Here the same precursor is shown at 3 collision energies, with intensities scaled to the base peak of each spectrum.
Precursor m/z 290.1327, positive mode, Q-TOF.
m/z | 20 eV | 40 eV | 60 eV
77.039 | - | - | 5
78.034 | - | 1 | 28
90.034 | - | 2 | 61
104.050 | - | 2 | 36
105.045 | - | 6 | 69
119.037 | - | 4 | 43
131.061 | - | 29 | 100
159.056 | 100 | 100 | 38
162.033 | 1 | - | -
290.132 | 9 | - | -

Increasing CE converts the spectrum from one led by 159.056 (C9H7N2O+) to one led by 131.061 (C8H7N2+).
Precursor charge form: [M+H]+. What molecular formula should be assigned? C15H19N3OS. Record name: 2,2-dimethyl-4-{3-methylimidazo[1,5-a]pyridine-1-carbonyl}thiomorpholine. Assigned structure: Cc1nc(C(=O)N2CCSC(C)(C)C2)c2ccccn12.
